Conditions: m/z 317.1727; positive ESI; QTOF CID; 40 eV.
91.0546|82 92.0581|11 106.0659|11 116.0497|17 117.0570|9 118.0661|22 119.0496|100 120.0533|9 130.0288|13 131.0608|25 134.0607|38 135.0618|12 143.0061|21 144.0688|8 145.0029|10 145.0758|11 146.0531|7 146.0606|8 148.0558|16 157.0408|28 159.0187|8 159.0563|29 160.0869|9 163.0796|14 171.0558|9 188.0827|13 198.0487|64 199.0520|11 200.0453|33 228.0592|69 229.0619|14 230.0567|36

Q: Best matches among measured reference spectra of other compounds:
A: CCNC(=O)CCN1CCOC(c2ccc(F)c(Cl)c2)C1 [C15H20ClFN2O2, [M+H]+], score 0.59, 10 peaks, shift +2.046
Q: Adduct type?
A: [M+H]+
Q: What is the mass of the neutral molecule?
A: 316.1648
Q: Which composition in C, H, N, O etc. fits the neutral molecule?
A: C15H20N6O2
Q: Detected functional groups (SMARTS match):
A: amide, benzene ring
Q: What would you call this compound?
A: N-(butan-2-yl)-3-{[2-(1H-1,2,3,4-tetrazol-1-yl)acetamido]methyl}benzamide
Q: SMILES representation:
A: CCC(C)NC(=O)c1cccc(CNC(=O)Cn2cnnn2)c1
